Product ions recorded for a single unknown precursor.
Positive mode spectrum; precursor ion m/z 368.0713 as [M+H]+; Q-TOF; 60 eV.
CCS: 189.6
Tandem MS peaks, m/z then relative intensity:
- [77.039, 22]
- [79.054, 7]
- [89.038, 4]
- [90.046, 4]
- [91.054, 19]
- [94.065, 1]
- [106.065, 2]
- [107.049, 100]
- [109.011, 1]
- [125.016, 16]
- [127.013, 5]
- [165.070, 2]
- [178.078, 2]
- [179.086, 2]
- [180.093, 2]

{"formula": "C17H18ClNO4S", "smiles": "O=C(Cc1ccccc1Cl)NCc1ccc(S(=O)(=O)CCO)cc1", "name": "2-(2-chlorophenyl)-N-{[4-(2-hydroxyethanesulfonyl)phenyl]methyl}acetamide"}
